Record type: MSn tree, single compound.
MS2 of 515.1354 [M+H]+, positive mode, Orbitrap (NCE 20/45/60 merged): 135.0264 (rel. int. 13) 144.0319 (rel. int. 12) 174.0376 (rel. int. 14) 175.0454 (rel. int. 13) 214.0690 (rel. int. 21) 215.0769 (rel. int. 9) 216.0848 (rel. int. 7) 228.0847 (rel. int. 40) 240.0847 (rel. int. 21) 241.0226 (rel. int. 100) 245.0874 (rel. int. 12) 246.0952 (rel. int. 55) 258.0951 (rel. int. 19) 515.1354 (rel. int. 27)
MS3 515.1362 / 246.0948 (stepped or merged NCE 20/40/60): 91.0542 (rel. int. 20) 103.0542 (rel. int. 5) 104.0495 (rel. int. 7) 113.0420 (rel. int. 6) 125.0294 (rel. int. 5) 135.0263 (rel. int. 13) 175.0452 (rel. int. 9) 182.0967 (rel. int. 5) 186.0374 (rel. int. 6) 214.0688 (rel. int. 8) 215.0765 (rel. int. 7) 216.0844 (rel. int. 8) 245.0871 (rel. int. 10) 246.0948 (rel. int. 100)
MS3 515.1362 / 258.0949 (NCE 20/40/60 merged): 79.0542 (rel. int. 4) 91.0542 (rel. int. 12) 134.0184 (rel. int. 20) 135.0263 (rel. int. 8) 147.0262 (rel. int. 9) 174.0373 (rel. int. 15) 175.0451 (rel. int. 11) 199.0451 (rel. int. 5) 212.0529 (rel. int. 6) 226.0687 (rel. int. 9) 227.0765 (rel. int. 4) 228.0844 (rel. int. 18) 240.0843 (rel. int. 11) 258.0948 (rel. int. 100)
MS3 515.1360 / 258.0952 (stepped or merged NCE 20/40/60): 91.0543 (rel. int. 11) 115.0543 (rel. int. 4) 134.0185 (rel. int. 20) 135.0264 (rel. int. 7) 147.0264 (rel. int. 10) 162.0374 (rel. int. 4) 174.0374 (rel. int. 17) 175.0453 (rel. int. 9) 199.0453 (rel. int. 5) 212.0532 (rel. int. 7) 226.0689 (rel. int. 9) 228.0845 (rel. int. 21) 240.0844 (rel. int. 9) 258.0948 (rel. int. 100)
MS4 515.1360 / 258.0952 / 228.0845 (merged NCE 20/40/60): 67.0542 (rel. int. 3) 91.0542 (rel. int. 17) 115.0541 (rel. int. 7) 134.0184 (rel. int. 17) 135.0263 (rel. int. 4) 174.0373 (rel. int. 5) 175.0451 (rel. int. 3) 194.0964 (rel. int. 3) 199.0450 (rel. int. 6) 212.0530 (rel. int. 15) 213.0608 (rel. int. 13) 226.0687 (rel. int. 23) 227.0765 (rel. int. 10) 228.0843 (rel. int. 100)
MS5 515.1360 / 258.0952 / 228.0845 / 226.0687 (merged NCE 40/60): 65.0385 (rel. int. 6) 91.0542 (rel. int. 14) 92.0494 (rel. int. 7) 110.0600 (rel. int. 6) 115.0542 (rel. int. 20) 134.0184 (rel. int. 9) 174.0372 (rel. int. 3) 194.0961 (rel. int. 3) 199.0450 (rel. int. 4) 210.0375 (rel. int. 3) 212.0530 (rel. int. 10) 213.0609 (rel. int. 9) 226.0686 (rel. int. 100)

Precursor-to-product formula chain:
C25H22F3N4O3S+, minus C11H6F3N3O2 gives C14H16NOS+
C25H22F3N4O3S+, minus C10H6F3N3O2 gives C15H16NOS+, minus CH2O gives C14H14NS+, minus H2 gives C14H12NS+
What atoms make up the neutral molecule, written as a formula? C25H21F3N4O3S
Class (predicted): Azoles / Oxadiazoles
Resolved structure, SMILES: O=C(NCC1(c2nc(-c3ccccc3)cs2)CCOCC1)c1cccc(-c2noc(C(F)(F)F)n2)c1
